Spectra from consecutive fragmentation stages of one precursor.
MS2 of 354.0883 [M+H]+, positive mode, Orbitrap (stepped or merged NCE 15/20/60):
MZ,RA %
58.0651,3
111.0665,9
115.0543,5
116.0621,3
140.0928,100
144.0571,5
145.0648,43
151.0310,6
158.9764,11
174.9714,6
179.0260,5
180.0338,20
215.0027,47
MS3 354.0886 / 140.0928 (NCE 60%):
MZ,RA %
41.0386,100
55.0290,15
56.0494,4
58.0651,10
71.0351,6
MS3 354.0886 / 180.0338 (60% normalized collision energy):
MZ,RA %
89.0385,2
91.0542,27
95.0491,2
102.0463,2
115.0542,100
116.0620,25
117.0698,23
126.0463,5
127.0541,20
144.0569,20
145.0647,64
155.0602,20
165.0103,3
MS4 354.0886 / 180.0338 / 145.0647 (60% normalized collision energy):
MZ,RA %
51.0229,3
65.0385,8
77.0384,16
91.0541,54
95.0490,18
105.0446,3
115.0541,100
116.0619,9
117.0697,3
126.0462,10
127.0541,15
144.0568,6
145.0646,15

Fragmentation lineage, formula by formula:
C15H18Cl2N5O+, minus C10H8Cl2O gives C5H10N5+
Composition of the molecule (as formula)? C15H17Cl2N5O
Structure, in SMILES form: Clc1ccc2c(c1Cl)OCCCC2NCc1nnnn1C1CC1
